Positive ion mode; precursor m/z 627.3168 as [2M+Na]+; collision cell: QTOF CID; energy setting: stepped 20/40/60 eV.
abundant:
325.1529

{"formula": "C17H22N2O3", "fragments": "325.1529 C17H22N2NaO3+"}
